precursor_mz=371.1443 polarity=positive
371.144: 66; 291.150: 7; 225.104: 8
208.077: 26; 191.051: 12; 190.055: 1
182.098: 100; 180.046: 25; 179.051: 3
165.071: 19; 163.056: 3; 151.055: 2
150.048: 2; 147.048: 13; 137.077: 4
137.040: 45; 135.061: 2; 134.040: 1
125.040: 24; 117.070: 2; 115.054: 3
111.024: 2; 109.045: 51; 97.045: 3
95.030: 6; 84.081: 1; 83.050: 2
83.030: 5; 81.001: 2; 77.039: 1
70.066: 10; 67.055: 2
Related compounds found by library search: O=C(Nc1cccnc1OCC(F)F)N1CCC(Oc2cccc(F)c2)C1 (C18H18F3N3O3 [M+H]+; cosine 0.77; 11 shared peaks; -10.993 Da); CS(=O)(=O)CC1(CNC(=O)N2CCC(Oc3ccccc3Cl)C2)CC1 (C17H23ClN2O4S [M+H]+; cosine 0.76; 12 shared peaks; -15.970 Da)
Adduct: [M+H]+
Candidate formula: C17H23FN2O4S
Interpreted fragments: 182.098 C10H13FNO+, 137.040 C8H6FO+, 109.045 C7H6F+
Key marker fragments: 109.045 = fluorobenzyl; 70.066 = pyrrolinium (proline/pyrrolidine immonium)
Candidate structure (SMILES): CS(=O)(=O)CC1(CNC(=O)N2CCC(Oc3cccc(F)c3)C2)CC1
Which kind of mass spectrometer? Bruker timsTOF Pro 2
Energy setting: 20/40/60 eV combined
CCS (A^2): 186.9
